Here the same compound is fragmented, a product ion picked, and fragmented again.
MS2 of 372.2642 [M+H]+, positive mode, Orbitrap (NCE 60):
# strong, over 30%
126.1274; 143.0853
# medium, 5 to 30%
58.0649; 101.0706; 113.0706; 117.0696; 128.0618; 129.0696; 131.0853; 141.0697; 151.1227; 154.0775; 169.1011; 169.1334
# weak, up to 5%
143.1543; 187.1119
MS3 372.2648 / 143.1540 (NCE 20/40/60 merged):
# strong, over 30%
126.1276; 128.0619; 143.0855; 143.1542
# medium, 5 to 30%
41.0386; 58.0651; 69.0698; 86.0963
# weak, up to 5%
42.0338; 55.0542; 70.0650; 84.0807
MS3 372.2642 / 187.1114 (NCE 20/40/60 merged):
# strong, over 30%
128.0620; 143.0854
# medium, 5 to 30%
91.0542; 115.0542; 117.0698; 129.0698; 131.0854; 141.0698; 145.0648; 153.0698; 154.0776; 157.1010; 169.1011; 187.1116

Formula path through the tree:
C22H34N3O2+, minus C14H15NO2 gives C8H19N2+
C22H34N3O2+, minus C9H19N3O gives C13H15O+
Q: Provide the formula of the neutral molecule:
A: C22H33N3O2
Q: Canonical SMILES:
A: CC(CN1CCCCC1)NC(=O)NC1c2ccccc2CC12CCOCC2
